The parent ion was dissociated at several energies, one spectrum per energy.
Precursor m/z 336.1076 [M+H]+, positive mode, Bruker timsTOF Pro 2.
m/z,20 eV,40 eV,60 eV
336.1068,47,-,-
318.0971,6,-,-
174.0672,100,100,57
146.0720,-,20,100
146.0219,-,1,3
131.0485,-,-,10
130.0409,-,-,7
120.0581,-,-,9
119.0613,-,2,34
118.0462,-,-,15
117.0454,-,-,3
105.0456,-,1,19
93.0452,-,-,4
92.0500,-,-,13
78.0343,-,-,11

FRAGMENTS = 174.0672 C9H8N3O+, 78.0343 C5H4N+
FORMULA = C15H12F3N5O
SMILES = Cc1nn(C)c2ncc(C(=O)Nc3cc(C(F)(F)F)ccn3)cc12
